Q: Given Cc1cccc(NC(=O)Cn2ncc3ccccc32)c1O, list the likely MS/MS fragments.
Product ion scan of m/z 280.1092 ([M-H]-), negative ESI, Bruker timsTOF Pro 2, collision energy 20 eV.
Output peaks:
117.0453:6
122.0608:100
148.0406:7
157.0408:18
162.0558:3
262.0991:4
280.1097:61
CCS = 167.3
